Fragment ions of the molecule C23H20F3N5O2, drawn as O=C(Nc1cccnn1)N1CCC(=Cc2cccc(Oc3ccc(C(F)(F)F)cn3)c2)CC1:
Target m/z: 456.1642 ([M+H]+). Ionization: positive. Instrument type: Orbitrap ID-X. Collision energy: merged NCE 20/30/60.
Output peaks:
82.065;0.18 C5H8N+ / 122.034;1.00 C5H4N3O+
142.078;0.23 / 143.086;0.16 C11H11+
304.095;0.23 C17H13F3NO+ / 333.121;0.27 C18H16F3N2O+
335.136;0.65 C18H18F3N2O+ / 456.164;0.27 C23H21F3N5O2+
